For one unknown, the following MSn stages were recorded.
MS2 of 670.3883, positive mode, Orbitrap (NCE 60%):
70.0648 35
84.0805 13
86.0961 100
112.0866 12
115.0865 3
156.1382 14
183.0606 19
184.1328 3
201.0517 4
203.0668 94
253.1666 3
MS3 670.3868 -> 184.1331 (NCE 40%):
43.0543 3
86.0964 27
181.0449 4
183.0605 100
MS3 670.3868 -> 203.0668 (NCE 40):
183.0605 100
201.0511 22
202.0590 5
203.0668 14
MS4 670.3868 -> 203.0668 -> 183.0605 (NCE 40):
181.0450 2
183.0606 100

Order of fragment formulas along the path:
C35H50F2N7O4+ -(C25H32F2N6O2)-> C10H18NO2+
C35H50F2N7O4+ -(C22H41N7O4)-> C13H9F2+ -(FH)-> C13H8F+
Adduct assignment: [M+H]+. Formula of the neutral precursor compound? C35H49F2N7O4. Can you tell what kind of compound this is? Organic acids and derivatives > Carboxylic acids and derivatives > Amino acids, peptides, and analogues. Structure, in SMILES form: CCC(CC)(NC(=O)C(C)C)C(=O)NC(CCCN=C(N)N)C(=O)NC1(C(=O)NC(c2ccc(F)cc2)c2ccc(F)cc2)CCCC1.
